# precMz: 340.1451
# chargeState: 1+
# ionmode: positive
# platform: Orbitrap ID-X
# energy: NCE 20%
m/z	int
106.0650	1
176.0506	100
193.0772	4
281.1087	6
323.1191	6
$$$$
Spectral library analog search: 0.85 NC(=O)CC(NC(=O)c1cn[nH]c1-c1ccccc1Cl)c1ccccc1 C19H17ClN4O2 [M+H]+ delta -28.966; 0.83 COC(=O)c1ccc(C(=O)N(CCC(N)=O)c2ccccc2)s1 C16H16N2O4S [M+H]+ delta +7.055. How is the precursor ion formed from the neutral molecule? [M+H]+. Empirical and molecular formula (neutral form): C19H18FN3O2. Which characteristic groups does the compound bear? amide; benzene ring; indole; aryl fluoride. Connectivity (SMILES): n1(C)cc(C(=O)NC(CC(N)=O)c2ccccc2)c2cc(F)ccc21.
